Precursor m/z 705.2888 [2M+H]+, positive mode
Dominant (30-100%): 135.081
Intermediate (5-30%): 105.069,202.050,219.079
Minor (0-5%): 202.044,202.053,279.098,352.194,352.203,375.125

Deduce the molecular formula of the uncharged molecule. C20H20N2O4
Major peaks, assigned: 202.050 C11H8NO3+, 135.081 C9H11O+, 105.069 C8H9+
Structure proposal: COc1ccccc1C(C)NC(=O)c1cccc(N2C(=O)CCC2=O)c1
Which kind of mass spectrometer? Bruker timsTOF Pro 2
Energy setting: 60 eV
Collision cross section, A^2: 256.6
